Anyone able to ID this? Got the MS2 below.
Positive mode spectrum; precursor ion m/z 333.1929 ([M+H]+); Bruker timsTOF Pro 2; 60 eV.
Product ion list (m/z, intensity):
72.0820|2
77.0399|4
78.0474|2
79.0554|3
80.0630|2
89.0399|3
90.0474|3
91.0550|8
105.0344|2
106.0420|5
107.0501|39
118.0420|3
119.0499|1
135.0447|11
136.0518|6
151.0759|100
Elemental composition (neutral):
C17H24N4O3
Deduced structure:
COc1ccc(CCC(=O)NC(C)C(C)n2cncn2)cc1OC
